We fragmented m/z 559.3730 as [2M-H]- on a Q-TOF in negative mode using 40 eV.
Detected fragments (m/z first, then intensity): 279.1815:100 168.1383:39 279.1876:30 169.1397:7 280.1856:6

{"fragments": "279.1815 C14H23N4O2-, 168.1383 C10H18NO-", "formula": "C14H24N4O2", "rdbe": "5", "groups": "amide", "smiles": "CC1CC(C(=O)NCc2n[nH]c(=O)n2C)CC(C)(C)C1"}
